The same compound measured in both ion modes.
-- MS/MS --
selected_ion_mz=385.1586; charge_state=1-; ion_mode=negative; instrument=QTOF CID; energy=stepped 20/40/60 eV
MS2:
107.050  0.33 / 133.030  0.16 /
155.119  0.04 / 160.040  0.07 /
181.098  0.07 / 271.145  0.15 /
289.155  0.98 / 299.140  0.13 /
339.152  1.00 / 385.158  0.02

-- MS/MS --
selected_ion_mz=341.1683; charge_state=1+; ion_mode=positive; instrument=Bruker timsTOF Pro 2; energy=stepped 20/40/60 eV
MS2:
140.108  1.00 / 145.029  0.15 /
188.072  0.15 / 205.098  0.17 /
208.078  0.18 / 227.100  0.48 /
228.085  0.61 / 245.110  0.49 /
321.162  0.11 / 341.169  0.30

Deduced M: 340.1604 from 385.1586 as [M+HCOO]-; 340.1610 from 341.1683 as [M+H]+.
What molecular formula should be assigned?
C17H22F2N2O3
Main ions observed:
from the [M+H]+ precursor, 245.110 C11H15F2N2O2+; 228.085 C11H12F2NO2+; 227.100 C11H13F2N2O+; 145.029 C9H5O2+; 140.108 C8H14NO+
Translate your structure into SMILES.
O=C(Cc1ccccc1OC(F)F)NCCNC(=O)C1CCCC1
